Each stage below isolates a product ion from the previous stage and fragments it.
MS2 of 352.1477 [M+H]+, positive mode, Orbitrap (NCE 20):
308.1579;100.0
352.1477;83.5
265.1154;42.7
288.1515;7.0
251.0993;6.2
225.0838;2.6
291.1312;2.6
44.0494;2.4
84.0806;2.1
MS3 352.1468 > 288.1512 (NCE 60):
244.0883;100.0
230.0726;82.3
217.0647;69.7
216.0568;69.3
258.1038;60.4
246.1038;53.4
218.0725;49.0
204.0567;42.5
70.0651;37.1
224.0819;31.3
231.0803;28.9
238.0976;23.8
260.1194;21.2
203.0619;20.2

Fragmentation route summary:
C17H20F2N3O3+ -(CHFO2)-> C16H19FN3O+
- Composition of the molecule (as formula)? C17H19F2N3O3
- Annotated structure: CCn1cc(C(=O)O)c(=O)c2cc(F)c(N3CCNC(C)C3)c(F)c21
- What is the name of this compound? lomefloxacin
